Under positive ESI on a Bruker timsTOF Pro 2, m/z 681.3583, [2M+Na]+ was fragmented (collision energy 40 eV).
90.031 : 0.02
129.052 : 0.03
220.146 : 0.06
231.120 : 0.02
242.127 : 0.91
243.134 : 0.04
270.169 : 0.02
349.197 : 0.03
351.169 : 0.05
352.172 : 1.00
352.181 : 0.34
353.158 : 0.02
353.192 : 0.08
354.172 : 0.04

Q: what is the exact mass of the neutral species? 329.1852. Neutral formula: C17H23N5O2. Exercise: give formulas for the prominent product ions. 242.127 C12H17N3NaO+; 220.146 C12H18N3O+. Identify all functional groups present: amide; tertiary amine; piperazine. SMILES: Cc1cc(C)c(C(=O)N2CCN(C)C(c3nc(C4CC4)no3)C2)[nH]1. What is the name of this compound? 2-(3-cyclopropyl-1,2,4-oxadiazol-5-yl)-4-(3,5-dimethyl-1H-pyrrole-2-carbonyl)-1-methylpiperazine.
